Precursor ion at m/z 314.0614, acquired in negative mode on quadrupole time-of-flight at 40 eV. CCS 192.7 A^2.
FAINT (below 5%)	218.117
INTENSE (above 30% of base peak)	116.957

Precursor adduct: [M-H]-. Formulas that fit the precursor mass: C10H8F3N7O2 (-1.5 ppm), C13H18NO4PS (-2.3 ppm), C14H18ClNO3S (-2.9 ppm), C15H13F4NS (-5.7 ppm), C15H10FN3O4 (+10.0 ppm); 63 CHNOPSFCl formulas within 10 ppm. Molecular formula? C14H18ClNO3S. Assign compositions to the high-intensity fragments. 116.957 C4H2ClS-. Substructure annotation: carboxylic acid; amide; piperidine; thiophene; aryl chloride. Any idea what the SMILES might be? CC(C)(C(=O)O)C1CCCN(C(=O)c2ccsc2Cl)C1.
